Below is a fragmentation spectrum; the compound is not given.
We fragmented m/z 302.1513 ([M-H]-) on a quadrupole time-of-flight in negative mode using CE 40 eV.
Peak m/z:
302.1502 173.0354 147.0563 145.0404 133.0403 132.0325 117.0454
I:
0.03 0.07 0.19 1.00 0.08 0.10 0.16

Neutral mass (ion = [M-H]-): 302.1513 + 1.0073 = 303.1586 Da.
20 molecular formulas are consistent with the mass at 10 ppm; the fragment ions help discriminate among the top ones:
C16H21N3O3 +0.9 ppm, 100%
C9H21N9OS -1.3 ppm, 38%
C12H17N9O +9.8 ppm, 96%
Formula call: C16H21N3O3 | +0.9 ppm | RDBE 8
Subformula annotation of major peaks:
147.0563 C8H7N2O-, loss of C8H13NO2
145.0404 C8H5N2O-, loss of C8H15NO2
133.0403 C7H5N2O-, loss of C9H15NO2
132.0325 C7H4N2O-, loss of C9H16NO2
117.0454 C7H5N2-, loss of C9H15NO3
Matched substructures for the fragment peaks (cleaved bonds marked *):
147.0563 *Cn1c(=O)[nH]c2ccccc21
145.0404 *Cn1c(=O)[nH]c2ccccc21
133.0403 *n1c(=O)[nH]c2ccccc21
132.0325 *n1c(=O)[nH]c2ccccc21
The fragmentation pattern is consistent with O=C(Cn1c(=O)[nH]c2ccccc21)NC1CCC(CO)CC1, formula C16H21N3O3.
